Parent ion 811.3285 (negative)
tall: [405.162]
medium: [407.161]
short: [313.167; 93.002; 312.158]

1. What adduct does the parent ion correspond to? [2M-H]-
2. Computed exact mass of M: 406.1675
3. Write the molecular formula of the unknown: C19H26N4O4S
4. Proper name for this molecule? (2S,3S)-N-(4-ethanesulfonamidophenyl)-2-[1-(propan-2-yl)-1H-pyrazol-5-yl]oxolane-3-carboxamide
5. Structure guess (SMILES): CCS(=O)(=O)Nc1ccc(NC(=O)C2CCOC2c2ccnn2C(C)C)cc1
6. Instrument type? Bruker timsTOF Pro 2
7. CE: 20/40/60 eV combined
8. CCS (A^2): 282.0
